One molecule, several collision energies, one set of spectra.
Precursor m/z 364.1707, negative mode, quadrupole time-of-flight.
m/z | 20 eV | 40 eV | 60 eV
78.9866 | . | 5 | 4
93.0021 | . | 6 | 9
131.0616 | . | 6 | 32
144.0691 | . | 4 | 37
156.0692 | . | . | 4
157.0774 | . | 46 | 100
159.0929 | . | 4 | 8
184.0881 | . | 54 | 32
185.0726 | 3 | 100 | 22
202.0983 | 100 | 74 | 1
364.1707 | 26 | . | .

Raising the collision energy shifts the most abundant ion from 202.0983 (C11H12N3O-) to 157.0774 (C10H9N2-).
Adduct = [M-H]-
Fragments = 202.0983 C11H12N3O-; 185.0726 C11H9N2O-; 184.0881 C11H10N3-; 157.0774 C10H9N2-; 144.0691 C9H8N2-; 131.0616 C8H7N2-
Formula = C18H27N3O3S
Smiles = Cc1cccc2[nH]c(CCC(=O)NC(CC(C)C)CS(C)(=O)=O)nc12
